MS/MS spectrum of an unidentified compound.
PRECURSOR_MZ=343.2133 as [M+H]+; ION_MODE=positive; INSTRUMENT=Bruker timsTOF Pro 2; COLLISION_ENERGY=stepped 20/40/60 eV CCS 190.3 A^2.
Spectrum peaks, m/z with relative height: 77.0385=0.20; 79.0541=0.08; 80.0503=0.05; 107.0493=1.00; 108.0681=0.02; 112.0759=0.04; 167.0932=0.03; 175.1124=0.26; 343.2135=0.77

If [M+H]+ is correct, the neutral compound is 343.2133 - 1.0073 = 342.2060 Da.
Of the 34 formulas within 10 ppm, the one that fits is C19H26N4O2 (+1.3 ppm, RDBE 9).
Can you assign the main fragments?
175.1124 C12H15O+, loss of C7H12N4O
107.0493 C7H7O+, loss of C12H20N4O
80.0503 C5H6N+, loss of C14H21N3O2
79.0541 C6H7+, loss of C13H20N4O2
77.0385 C6H5+, loss of C13H22N4O2; phenyl
Cleaved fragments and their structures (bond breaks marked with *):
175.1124 *Cc1cccc(OC2CCCC2)c1
107.0493 *Cc1cccc(O*)c1
79.0541 *c1cccc(*)c1
77.0385 *c1cccc(*)c1
Record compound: 4-[(3S,4S)-1-{[3-(cyclopentyloxy)phenyl]methyl}-4-methoxypyrrolidin-3-yl]-1H-1,2,3-triazole [C19H26N4O2] COC1CN(Cc2cccc(OC3CCCC3)c2)CC1c1c[nH]nn1
